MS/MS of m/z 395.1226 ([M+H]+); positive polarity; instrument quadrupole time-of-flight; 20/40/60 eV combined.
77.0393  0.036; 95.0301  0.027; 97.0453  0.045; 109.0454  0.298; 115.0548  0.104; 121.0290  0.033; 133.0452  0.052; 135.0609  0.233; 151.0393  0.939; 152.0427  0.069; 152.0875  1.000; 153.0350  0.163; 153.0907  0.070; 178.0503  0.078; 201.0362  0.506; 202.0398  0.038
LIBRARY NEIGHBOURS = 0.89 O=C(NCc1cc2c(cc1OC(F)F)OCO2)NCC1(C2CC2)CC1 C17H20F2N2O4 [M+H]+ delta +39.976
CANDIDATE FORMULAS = C23H23O2PS (-0.8 ppm), C19H17F3N2O4 (+3.3 ppm), C12H25F2N2O6PS (+3.6 ppm), C12H23N6O5PS (-8.9 ppm); 189 CHNOPSFCl formulas within 10 ppm
FORMULA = C19H17F3N2O4
SMILES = O=C(NCc1cc2c(cc1OC(F)F)OCO2)NC1CC1c1cccc(F)c1
